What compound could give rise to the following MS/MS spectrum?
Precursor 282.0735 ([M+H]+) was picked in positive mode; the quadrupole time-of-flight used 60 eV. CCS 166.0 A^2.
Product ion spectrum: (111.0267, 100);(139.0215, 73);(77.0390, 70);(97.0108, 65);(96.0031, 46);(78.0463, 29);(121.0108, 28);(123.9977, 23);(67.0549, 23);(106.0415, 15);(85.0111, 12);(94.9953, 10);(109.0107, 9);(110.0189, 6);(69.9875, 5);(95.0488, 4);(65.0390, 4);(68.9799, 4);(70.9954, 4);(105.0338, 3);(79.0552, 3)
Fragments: 139.0215 C7H7OS+, 111.0267 C6H7S+, 97.0108 C5H5S+
Formula: C12H15N3OS2
Rdbe: 7
Smiles: CCc1ccsc1C(=O)Nc1nnc(C(C)C)s1
Name: 3-ethyl-N-[5-(propan-2-yl)-1,3,4-thiadiazol-2-yl]thiophene-2-carboxamide
